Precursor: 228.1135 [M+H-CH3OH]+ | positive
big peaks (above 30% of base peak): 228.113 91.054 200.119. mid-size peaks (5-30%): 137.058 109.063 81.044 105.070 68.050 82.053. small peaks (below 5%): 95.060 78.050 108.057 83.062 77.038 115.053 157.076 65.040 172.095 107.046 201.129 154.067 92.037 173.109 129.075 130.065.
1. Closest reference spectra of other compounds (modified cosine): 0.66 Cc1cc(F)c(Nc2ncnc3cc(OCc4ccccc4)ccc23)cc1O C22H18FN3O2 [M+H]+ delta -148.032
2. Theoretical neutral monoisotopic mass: 259.1321
3. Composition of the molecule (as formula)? C14H17N3O2
4. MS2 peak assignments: 200.119 C12H14N3+, 137.058 C6H7N3O+, 91.054 C7H7+
5. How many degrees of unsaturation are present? 8
6. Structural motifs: amide, methoxy, benzene ring, pyrazole
7. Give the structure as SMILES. N(C(=O)COC)c1cc(CCc2ccccc2)n[nH]1
8. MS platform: Bruker timsTOF Pro 2
9. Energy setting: stepped 20/40/60 eV
10. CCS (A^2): 149.0
